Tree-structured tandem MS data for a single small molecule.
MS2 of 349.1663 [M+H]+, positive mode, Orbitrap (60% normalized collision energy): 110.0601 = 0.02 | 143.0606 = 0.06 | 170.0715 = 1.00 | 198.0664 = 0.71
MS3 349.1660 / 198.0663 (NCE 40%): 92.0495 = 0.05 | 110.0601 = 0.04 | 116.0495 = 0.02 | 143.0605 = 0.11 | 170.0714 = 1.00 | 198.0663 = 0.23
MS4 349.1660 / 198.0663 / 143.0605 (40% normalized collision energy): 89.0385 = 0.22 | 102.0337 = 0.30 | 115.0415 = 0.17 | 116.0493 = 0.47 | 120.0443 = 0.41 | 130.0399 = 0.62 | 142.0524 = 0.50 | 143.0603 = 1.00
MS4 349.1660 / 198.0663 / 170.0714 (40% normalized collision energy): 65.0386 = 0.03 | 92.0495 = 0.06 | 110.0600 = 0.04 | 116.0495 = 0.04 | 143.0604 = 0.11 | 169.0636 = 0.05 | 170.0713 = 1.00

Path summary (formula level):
C20H21N4O2+, minus C9H13NO gives C11H8N3O+, minus C2HNO gives C9H7N2+
C20H21N4O2+, minus C9H13NO gives C11H8N3O+, minus CO gives C10H8N3+
{"formula": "C20H20N4O2", "smiles": "CC(NC(=O)c1ccc(Nc2ncccn2)cc1)C(O)c1ccccc1"}
